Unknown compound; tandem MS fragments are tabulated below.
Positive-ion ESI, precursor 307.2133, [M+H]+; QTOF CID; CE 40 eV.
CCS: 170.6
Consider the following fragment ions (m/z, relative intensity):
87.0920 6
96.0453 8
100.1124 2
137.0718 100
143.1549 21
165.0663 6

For [M+H]+ the neutral molecule weighs 307.2133 - 1.0073 = 306.2060.
10 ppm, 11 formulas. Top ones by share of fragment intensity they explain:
C9H26N10S -0.8 ppm, 30%
C16H26N4O2 +1.5 ppm, 100%
C11H27ClN8 +4.3 ppm, 95%
C9H23FN10O +6.5 ppm, 30%
C14H25F3N4 +9.4 ppm, 25%
m/z 96.0453 fits C16H26N4O2 (as C5H6NO+) and rules out C11H27ClN8.
Fragment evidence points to C16H26N4O2; deviation +1.5 ppm, 6 rings plus double bonds.
Product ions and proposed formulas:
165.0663 C8H9N2O2+, loss of C8H18N2
143.1549 C8H19N2+, loss of C8H8N2O2
137.0718 C7H9N2O+, loss of C9H18N2O
96.0453 C5H6NO+, loss of C11H21N3O
87.0920 C4H11N2+, loss of C12H16N2O2
Pieces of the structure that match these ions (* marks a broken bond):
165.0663 *C(=O)Cc1c(C)nc(C)[nH]c1=O
143.1549 *N1CCN(CC(C)C)CC1
137.0718 *Cc1c(C)nc(C)[nH]c1=O
87.0920 *N1CCN(*)CC1
Correct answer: Cc1nc(C)[nH]c(=O)c1CC(=O)N1CCN(CC(C)C)CC1 with formula C16H26N4O2
